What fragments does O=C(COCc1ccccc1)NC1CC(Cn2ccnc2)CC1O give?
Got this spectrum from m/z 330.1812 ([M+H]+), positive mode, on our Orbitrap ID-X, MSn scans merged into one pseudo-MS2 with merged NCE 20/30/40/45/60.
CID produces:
peak_mz|int
65.038|13
69.044|6
91.054|100
96.081|5
97.065|2
159.092|4
169.101|2
262.144|13
330.182|45
